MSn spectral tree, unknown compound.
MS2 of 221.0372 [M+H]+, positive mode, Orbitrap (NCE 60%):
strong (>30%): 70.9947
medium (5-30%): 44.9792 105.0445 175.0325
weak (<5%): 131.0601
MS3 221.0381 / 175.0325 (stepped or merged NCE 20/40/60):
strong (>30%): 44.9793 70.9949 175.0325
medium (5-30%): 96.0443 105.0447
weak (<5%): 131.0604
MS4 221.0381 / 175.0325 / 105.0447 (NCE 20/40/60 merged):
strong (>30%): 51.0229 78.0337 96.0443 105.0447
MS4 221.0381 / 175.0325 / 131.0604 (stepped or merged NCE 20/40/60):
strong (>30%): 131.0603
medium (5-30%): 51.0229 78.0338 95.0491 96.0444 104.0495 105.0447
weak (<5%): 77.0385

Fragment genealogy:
C10H9N2O2S+, minus CH2O2 gives C9H7N2S+, minus CS gives C8H7N2+
- What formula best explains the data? C10H8N2O2S
- Predicted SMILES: n1ccccc1-c1nc(CC(=O)O)cs1
